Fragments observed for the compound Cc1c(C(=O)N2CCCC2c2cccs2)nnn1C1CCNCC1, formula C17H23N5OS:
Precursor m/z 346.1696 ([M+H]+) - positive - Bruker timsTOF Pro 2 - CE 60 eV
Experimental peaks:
80.0501 | 35 / 82.0659 | 76 / 84.0817 | 87 / 91.0552 | 30 / 93.0579 | 42 / 94.0649 | 23 / 97.0115 | 100 / 103.0549 | 39 / 108.0815 | 73 / 135.0274 | 27 / 136.0765 | 84 / 137.0431 | 46
